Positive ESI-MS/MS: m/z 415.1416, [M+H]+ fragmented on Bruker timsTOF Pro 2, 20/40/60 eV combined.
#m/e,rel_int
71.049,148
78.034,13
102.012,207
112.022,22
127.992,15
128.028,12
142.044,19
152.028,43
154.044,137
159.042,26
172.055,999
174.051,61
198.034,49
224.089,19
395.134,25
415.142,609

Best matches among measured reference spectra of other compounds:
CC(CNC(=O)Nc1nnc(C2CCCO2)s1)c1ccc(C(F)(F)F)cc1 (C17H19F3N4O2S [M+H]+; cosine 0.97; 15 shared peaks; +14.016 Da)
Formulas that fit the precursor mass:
C18H21F3N4O2S (+1.4 ppm), C20H28ClFN2S2 (-5.6 ppm), C12H26ClF3N4O4S (+6.7 ppm); 186 CHNOPSFCl formulas within 10 ppm
Proposed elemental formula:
C18H21F3N4O2S
Main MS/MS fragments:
152.028 C6H6N3S+, 102.012 C2H4N3S+, 71.049 C4H7O+
If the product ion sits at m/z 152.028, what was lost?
C12H16F3NO2
Q: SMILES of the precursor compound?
CC(C)(CNC(=O)Nc1nnc(C2CCCO2)s1)c1ccc(C(F)(F)F)cc1
